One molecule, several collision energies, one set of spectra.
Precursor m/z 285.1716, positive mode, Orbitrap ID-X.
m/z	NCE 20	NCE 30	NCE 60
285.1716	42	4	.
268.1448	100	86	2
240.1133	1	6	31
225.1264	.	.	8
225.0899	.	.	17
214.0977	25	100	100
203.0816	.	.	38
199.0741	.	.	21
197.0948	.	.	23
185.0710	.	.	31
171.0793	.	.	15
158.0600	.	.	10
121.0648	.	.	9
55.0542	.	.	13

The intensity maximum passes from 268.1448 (C16H18N3O+) at low energy to 214.0977 (C12H12N3O+) at high energy.
ADDUCT: [M+H]+
FRAGMENTS: 268.1448 C16H18N3O+, 240.1133 C14H14N3O+, 225.0899 C13H11N3O+, 214.0977 C12H12N3O+, 199.0741 C11H9N3O+, 197.0948 C12H11N3+, 185.0710 C11H9N2O+, 171.0793 C10H9N3+
FORMULA: C16H20N4O
SMILES: COc1ccc(-c2ccnc(N3CCC(N)CC3)n2)cc1
